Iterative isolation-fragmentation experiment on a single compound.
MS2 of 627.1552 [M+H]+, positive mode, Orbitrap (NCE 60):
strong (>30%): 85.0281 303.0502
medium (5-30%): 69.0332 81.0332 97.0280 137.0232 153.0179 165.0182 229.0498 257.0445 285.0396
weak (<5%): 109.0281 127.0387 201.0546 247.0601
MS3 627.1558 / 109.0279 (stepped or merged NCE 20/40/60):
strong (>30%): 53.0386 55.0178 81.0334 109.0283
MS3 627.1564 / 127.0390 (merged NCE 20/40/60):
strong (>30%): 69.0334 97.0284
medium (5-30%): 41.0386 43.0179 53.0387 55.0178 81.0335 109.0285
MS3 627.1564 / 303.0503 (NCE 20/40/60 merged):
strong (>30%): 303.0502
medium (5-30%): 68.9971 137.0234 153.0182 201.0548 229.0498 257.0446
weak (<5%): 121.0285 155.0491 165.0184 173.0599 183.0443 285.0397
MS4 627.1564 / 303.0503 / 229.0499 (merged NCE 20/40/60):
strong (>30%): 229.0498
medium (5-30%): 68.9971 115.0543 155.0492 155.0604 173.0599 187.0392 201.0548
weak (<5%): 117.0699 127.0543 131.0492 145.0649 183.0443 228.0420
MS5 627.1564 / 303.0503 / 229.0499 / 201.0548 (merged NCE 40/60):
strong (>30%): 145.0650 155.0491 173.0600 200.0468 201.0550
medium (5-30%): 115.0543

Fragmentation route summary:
C27H31O17+, minus C21H26O15 gives C6H5O2+
C27H31O17+, minus C21H24O14 gives C6H7O3+
C27H31O17+, minus C12H20O10 gives C15H11O7+
- Molecular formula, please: C27H30O17
- Biosynthetic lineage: Shikimates and Phenylpropanoids / Flavonoids / Flavonols
- Propose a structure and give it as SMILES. O=c1c(OC2OC(CO)C(OC3OC(CO)C(O)C(O)C3O)C(O)C2O)c(-c2ccc(O)c(O)c2)oc2cc(O)cc(O)c12
- In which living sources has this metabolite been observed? Prunus persica, Prunus dulcis, Prunus avium
